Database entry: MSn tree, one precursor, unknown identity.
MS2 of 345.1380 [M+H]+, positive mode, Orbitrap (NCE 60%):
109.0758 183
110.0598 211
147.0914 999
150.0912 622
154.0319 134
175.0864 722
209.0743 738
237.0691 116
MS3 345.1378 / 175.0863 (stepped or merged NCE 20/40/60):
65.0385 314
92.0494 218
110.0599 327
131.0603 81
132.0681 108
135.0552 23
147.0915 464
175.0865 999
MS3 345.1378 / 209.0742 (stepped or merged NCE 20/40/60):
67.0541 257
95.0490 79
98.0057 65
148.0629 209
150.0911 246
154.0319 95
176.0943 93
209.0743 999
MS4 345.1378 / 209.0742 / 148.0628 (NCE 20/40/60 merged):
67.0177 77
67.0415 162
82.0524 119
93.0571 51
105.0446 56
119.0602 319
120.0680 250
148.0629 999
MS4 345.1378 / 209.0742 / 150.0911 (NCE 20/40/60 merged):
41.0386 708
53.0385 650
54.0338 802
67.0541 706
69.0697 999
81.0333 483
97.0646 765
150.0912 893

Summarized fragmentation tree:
C17H21N4O2S+, minus C7H10N2OS gives C10H11N2O+
C17H21N4O2S+, minus C7H8N2O gives C10H13N2OS+, minus C2H5S gives C8H8N2O+
C17H21N4O2S+, minus C7H8N2O gives C10H13N2OS+, minus CHNS gives C9H12NO+
1. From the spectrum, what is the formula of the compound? C17H20N4O2S
2. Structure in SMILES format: C(C(=O)Nc1ncccc1C)C1CSc2nc(C(C)C)cc(=O)n21
